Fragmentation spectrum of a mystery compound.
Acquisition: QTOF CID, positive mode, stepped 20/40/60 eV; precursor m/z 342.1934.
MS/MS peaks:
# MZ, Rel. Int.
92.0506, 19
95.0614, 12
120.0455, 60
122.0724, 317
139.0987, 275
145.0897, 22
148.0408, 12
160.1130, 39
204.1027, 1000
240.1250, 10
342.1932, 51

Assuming [M+H]+, subtracting the adduct gives 342.1934 - 1.0073 = 341.1861 Da for the neutral.
Mass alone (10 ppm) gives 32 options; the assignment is C18H23N5O2, error +2.8 ppm, RDBE 10.
Breaking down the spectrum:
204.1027 C12H14NO2+, loss of C6H10N4
160.1130 C11H14N+, loss of C7H10N4O2
139.0987 C6H11N4+, loss of C12H13NO2
122.0724 C6H8N3+, loss of C12H16N2O2
120.0455 C7H6NO+, loss of C11H18N4O
Suggested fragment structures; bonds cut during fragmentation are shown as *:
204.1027 *C(=O)c1ccccc1NC(=O)C(C)(C)C
139.0987 *NCCNc1ncccn1
122.0724 *CCNc1ncccn1
Solution: 2-(2,2-dimethylpropanamido)-N-{2-[(pyrimidin-2-yl)amino]ethyl}benzamide (C18H23N5O2), SMILES CC(C)(C)C(=O)Nc1ccccc1C(=O)NCCNc1ncccn1.
